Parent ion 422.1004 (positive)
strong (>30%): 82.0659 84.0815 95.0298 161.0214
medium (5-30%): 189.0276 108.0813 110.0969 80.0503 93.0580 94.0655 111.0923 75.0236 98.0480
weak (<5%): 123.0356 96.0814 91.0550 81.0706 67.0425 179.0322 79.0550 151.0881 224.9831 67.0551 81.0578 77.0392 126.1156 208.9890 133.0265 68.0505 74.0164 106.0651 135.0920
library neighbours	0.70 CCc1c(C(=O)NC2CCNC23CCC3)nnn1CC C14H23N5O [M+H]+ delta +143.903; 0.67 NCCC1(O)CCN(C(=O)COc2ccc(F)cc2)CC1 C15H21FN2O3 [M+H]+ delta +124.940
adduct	[M+H]+
formula	C16H18F3N3O5S
fragments	161.0214 C7H4F3O+; 110.0969 C7H12N+; 108.0813 C7H10N+; 84.0815 C5H10N+; 82.0659 C5H8N+
diagnostic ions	84.0815 = tetrahydropyridinium (piperidine type)
smiles	CC1(C2CCN(S(=O)(=O)c3cccc(OC(F)(F)F)c3)CC2)NC(=O)NC1=O
name	5-methyl-5-{1-[3-(trifluoromethoxy)benzenesulfonyl]piperidin-4-yl}imidazolidine-2,4-dione
instrument	Bruker timsTOF Pro 2
collision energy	60 eV
ccs	186.7
